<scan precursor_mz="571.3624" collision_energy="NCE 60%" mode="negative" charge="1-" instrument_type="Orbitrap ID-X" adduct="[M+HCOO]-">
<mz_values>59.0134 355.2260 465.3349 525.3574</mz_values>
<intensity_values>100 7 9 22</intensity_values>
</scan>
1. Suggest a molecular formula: C33H50O5
2. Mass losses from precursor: CH2O2 (formic acid from the adduct) to 525.3574
3. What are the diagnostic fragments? 59.0134 = acetate or sugar cross-ring ion
4. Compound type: Triterpenoids
5. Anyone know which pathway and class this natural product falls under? Terpenoids / Triterpenoids / Lanostane, Tirucallane and Euphane triterpenoids
6. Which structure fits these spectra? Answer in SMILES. C=C(CCC(C(=O)O)C1C(O)CC2(C)C3=CCC4C(C)(CCC(OC(C)=O)C4(C)C)C3=CCC12C)C(C)C
7. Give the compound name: dehydropachymic acid
8. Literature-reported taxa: Wolfiporia extensa
